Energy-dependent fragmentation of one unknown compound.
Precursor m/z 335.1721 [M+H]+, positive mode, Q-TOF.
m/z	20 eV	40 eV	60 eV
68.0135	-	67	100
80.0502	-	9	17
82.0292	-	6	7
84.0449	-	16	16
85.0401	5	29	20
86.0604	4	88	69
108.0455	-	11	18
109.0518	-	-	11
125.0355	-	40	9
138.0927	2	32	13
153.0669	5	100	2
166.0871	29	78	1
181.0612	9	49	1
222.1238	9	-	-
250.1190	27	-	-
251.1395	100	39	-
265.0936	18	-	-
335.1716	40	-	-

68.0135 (C3H2NO+) becomes the base peak at high energy, while 251.1395 (C13H19N2O3+) holds that role at low energy.
Fragments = 265.0936 C11H13N4O4+; 251.1395 C13H19N2O3+; 181.0612 C8H9N2O3+; 166.0871 C9H12NO2+; 153.0669 C7H9N2O2+; 138.0927 C8H12NO+; 125.0355 C5H5N2O2+; 108.0455 C6H6NO+
Formula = C16H22N4O4
Smiles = CCC(CC)c1cc(C(=O)N2CCOCC2c2nnc(C)o2)on1
